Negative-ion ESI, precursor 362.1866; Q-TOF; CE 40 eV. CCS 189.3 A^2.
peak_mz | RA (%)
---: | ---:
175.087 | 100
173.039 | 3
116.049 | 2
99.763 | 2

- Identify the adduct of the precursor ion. [M-H]-
- Formula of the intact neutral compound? C22H25N3O2
- Report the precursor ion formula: C22H24N3O2-
- Annotate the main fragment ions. 175.087 C10H11N2O-
- Loss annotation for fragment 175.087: C12H13NO
- What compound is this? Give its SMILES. Cc1ccccc1C1(CNC(=O)N2CCNC(=O)C2c2ccccc2)CC1
